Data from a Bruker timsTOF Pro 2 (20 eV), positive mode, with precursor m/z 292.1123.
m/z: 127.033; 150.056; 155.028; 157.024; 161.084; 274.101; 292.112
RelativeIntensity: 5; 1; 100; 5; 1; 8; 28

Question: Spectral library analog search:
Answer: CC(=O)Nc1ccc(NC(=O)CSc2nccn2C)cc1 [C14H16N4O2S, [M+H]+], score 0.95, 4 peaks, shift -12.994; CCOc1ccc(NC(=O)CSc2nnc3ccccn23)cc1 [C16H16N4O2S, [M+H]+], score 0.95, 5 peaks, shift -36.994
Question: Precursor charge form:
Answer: [M+H]+
Question: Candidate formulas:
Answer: C12H22NO3PS (-2.7 ppm), C14H17N3O2S (+3.0 ppm), C7H17F3N5O2P (-7.5 ppm), C9H15F2N7S (-9.4 ppm), C6H16ClF2N7O2 (+9.7 ppm); 35 CHNOPSFCl formulas within 10 ppm
Question: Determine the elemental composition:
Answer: C14H17N3O2S
Question: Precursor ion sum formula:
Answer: C14H18N3O2S+
Question: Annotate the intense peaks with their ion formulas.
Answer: 274.101 C14H16N3OS+; 155.028 C6H7N2OS+; 127.033 C5H7N2S+
Question: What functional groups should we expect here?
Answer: amide, thioether, benzene ring, imidazole
Question: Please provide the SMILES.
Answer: CCOc1ccc(NC(=O)CSc2nccn2C)cc1
